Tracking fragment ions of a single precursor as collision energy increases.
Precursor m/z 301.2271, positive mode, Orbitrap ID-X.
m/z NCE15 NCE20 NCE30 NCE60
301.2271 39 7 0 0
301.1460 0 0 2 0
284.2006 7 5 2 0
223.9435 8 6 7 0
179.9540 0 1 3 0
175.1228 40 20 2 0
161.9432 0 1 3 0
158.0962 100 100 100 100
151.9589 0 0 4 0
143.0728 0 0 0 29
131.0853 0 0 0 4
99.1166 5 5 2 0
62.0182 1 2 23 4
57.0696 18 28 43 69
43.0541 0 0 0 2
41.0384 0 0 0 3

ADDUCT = [M+H]+
FRAGMENTS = 175.1228 C11H15N2+; 158.0962 C11H12N+; 143.0728 C10H9N+; 57.0696 C4H9+
FORMULA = C19H28N2O
SMILES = CCCC(CCC)C(=O)NCCc1c[nH]c2ccc(C)cc12
NAME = N-[2-(5-methyl-1H-indol-3-yl)ethyl]-2-propylpentanamide
